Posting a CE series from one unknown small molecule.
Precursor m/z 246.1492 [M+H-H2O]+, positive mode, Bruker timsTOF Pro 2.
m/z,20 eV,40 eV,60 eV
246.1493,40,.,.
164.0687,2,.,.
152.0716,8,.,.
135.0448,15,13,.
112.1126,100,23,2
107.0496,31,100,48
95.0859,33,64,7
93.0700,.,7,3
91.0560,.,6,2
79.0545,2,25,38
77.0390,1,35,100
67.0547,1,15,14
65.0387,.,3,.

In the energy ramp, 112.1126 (C7H14N+) starts as the base peak and 77.0390 (C6H5+) ends as it.
- Determine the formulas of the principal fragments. 135.0448 C8H7O2+, 112.1126 C7H14N+, 107.0496 C7H7O+, 95.0859 C7H11+, 79.0545 C6H7+, 77.0390 C6H5+, 67.0547 C5H7+
- Give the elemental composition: C15H21NO3
- Can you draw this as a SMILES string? C1CCCCC1(O)CNC(=O)Cc1ccccc1O
